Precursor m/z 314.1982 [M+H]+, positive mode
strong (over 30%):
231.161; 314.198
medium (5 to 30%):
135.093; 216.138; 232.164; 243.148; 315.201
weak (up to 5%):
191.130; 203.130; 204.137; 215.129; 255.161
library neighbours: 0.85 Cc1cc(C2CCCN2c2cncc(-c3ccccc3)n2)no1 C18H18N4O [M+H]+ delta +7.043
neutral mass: 313.1903
candidate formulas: C17H23N5O (+2.1 ppm), C17H31NS2 (+3.6 ppm), C11H25F2N5O3 (-5.2 ppm), C12H23F4N5 (+6.3 ppm); 17 CHNOPSFCl formulas within 10 ppm
formula: C17H23N5O
fragments: 231.161 C13H19N4+; 215.129 C12H15N4+; 203.130 C11H15N4+; 191.130 C10H15N4+; 135.093 C8H11N2+
name: 4-[2-(5-methyl-1,2-oxazol-3-yl)pyrrolidin-1-yl]-6-(piperidin-1-yl)pyrimidine
smiles: Cc1cc(C2CCCN2c2cc(N3CCCCC3)ncn2)no1
instrument: Bruker timsTOF Pro 2
collision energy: stepped 20/40/60 eV
ccs: 177.3
